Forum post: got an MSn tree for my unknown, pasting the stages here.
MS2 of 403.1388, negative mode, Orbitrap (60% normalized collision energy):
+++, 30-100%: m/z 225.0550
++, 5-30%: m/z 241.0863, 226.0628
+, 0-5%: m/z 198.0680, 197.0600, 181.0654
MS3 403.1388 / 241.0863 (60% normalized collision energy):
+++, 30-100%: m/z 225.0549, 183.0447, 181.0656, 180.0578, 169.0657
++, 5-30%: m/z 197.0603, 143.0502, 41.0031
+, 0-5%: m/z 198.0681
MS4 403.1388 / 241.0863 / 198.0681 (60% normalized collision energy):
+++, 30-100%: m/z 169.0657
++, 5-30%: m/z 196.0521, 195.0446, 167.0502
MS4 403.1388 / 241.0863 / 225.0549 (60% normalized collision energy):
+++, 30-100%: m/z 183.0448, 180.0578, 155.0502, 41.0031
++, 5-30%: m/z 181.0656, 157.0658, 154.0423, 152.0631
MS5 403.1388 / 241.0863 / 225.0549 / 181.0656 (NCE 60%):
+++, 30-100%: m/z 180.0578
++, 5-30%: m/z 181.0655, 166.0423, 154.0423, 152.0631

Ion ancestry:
C21H23O8-, minus C6H10O5 gives C15H13O3-, minus C2H3O gives C13H10O2-
C21H23O8-, minus C6H10O5 gives C15H13O3-, minus CH4 gives C14H9O3-, minus CO2 gives C13H9O-
Q: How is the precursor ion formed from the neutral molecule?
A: [M-H]-
Q: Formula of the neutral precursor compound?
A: C21H24O8
Q: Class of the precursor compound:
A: Stilbenes / Stilbene glycosides
Q: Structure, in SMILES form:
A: COc1cc(O)cc(C=Cc2ccc(OC3OC(CO)C(O)C(O)C3O)cc2)c1
Q: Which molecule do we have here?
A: Pinostilbenoside
Q: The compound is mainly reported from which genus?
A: Pinus
